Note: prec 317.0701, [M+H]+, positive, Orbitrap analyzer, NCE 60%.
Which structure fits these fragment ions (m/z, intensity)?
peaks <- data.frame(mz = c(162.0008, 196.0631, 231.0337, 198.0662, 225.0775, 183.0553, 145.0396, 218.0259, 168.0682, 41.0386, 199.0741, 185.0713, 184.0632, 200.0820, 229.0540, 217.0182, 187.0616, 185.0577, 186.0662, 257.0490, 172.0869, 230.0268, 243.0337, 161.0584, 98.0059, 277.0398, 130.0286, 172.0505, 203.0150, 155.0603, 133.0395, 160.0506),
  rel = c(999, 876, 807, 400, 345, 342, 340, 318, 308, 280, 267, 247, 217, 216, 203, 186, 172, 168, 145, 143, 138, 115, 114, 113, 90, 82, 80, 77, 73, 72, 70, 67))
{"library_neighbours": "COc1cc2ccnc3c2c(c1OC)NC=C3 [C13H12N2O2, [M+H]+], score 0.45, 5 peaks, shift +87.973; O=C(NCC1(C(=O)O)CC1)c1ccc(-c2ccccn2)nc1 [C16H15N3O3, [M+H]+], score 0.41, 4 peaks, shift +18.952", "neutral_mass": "316.0630", "formula": "C14H12N4O3S", "fragments": "231.0337 C10H7N4OS+; 225.0775 C12H9N4O+; 41.0386 C3H5+", "groups": "carboxylic acid; thioether; benzene ring; pyrimidine", "smiles": "C=CCn1c(=O)c2ccccc2n2c(SCC(=O)O)nnc12"}
